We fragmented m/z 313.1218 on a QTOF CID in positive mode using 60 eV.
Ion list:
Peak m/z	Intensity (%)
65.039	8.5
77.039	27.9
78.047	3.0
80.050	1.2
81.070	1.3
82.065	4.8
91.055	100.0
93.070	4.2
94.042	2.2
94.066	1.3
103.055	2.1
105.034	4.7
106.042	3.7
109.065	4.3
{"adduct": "[M+H]+", "formula": "C14H20N2O4S", "diagnostic_ions": "77.039 = phenyl", "name": "1-(2-methoxy-5-methylbenzenesulfonyl)piperidine-4-carboxamide", "smiles": "COc1ccc(C)cc1S(=O)(=O)N1CCC(C(N)=O)CC1"}
